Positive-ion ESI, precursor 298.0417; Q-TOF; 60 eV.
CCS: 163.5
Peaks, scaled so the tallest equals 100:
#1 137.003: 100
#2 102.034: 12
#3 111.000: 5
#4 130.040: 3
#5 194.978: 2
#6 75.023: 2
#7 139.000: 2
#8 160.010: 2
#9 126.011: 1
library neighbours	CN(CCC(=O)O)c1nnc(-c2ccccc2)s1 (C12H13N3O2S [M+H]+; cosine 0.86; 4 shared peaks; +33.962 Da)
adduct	[M+H]+
formula	C12H12ClN3O2S
smiles	CN(CCC(=O)O)c1nnc(-c2ccccc2Cl)s1
